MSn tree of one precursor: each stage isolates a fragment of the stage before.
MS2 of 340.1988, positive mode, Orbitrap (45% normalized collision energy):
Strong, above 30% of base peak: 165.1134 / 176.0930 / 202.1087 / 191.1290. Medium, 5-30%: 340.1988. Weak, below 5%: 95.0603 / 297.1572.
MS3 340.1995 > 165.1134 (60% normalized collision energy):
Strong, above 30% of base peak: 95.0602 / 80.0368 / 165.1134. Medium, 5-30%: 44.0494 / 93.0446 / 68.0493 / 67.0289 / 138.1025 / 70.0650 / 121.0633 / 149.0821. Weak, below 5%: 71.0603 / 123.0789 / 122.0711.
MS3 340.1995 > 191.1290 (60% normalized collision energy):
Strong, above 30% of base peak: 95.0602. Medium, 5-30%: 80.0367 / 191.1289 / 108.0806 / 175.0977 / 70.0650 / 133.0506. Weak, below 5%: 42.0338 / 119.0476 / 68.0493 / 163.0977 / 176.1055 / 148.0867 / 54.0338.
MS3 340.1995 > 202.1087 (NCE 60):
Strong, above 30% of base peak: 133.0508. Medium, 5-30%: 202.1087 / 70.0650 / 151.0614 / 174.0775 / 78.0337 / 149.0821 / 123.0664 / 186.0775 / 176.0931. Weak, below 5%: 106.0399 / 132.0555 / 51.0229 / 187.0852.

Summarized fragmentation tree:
C16H22N9+ -(C8H9N5)-> C8H13N4+
C16H22N9+ -(C6H7N5)-> C10H15N4+
C16H22N9+ -(C6H10N4)-> C10H12N5+
- How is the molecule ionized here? [M+H]+
- Best-fit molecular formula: C16H21N9
- What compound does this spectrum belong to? N,N-dimethyl-6-(4-{1-methyl-1H-pyrazolo[3,4-d]pyrimidin-4-yl}piperazin-1-yl)pyrimidin-4-amine
- Structural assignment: CN(C)c1cc(N2CCN(c3ncnc4c3cnn4C)CC2)ncn1
